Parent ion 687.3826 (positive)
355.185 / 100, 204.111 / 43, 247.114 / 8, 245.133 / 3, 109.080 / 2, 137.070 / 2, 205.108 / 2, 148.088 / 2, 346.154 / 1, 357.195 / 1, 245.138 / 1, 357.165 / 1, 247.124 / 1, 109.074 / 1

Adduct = [2M+Na]+
Neutral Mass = 332.1961
Formula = C16H24N6O2
Smiles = C1(c2noc(C(NC(=O)NC(C)c3cnn(C)c3)C(C)C)n2)CC1
Name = 1-[1-(3-cyclopropyl-1,2,4-oxadiazol-5-yl)-2-methylpropyl]-3-[1-(1-methyl-1H-pyrazol-4-yl)ethyl]urea
Instrument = Bruker timsTOF Pro 2
Collision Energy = 60 eV
Ccs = 257.4
